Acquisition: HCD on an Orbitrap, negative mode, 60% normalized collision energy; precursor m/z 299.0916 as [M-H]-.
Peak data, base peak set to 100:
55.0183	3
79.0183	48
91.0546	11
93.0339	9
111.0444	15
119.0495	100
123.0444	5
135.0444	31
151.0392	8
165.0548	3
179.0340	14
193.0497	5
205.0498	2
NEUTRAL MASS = 300.0998
FORMULA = C17H16O5
SMILES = Cc1c(O)c(C)c2c(c1O)C(=O)CC(c1ccc(O)cc1)O2
NAME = Farrerol
REPORTED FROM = Rhododendron dauricum, Rhododendron farrerae, Bauhinia glauca and 2 more
